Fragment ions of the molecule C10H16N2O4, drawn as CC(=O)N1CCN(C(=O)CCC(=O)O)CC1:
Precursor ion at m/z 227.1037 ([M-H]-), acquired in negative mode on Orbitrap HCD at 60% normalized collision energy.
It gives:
strong (>30%): 41.9981 [CNO-] 55.0184 [C3H3O-] 58.0293 [C2H4NO-]
medium (5-30%): 71.0498 [C4H7O-] 72.0449 [C3H6NO-] 92.9952 99.0081 [C4H3O3-]
